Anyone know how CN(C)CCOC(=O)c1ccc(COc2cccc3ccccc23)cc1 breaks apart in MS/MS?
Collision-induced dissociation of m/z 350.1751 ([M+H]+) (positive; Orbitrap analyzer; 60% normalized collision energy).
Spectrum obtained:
42.0337 [2%] <C2H4N+>, 44.0493 [5%] <C2H6N+>, 70.0648 [7%] <C4H8N+>, 72.0804 [100%] <C4H10N+>, 90.0461 [12%] <C7H6+>, 117.0696 [6%] <C9H9+>, 118.0410 [42%] <C8H6O+>, 162.0674 [37%] <C10H10O2+>, 215.0859 [2%] <C17H11+>, 233.0968 [2%] <C17H13O+>
